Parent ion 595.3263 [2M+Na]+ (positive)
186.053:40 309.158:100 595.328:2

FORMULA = C17H22N2O2
FRAGMENTS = 309.158 C17H22N2NaO2+; 186.053 C9H9NNaO2+
SMILES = CCc1nc(O)c(C(=O)N2CC=CC23CCCC3)cc1C
NAME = 3-{1-azaspiro[4.4]non-3-ene-1-carbonyl}-6-ethyl-5-methylpyridin-2-ol
INSTRUMENT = Bruker timsTOF Pro 2
COLLISION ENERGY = 20/40/60 eV combined
CCS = 250.9
